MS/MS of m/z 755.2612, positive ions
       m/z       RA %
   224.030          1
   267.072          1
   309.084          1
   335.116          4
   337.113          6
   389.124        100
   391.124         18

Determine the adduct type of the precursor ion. [2M+Na]+. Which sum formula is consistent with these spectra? C18H23ClN2O4. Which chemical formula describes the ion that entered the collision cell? C36H46Cl2N4NaO8+. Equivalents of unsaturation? 8. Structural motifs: amide; lactam; methoxy; benzene ring; morpholine; aryl chloride. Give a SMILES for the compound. COCCC1COCCN1C(=O)C1CCN(c2ccc(Cl)cc2)C1=O. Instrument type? Bruker timsTOF Pro 2. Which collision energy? 60 eV. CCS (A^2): 266.1.
